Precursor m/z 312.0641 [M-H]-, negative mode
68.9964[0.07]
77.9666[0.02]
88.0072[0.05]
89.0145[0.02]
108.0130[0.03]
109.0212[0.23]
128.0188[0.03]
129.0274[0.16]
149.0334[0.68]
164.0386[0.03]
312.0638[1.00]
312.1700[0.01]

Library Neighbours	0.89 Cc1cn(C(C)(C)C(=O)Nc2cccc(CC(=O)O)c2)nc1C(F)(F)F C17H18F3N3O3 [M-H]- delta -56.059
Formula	C10H14F3N3O3S
Groups	sulfonamide, pyrazole, trifluoromethyl
Name	N-(3-methyloxolan-3-yl)-1-(2,2,2-trifluoroethyl)-1H-pyrazole-4-sulfonamide
Smiles	C1CC(C)(NS(=O)(=O)c2cnn(CC(F)(F)F)c2)CO1
Instrument	Bruker timsTOF Pro 2
Collision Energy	stepped 20/40/60 eV
Ccs	164.3
